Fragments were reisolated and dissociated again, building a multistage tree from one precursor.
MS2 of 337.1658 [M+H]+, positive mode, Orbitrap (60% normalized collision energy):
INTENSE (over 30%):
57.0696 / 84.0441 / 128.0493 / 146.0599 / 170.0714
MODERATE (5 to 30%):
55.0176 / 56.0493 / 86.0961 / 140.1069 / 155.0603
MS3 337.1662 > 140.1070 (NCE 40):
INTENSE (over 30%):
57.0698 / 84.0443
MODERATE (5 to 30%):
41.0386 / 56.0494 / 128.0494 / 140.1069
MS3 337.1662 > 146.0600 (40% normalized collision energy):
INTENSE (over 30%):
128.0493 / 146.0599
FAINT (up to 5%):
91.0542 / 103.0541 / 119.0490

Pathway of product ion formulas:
C19H21N4O2+ -(C11H7N3O)-> C8H14NO+
Question: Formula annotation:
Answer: C19H20N4O2
Question: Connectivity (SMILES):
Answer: CC(C)CN1CC(c2nc(-c3nccc4ccccc34)no2)CC1=O
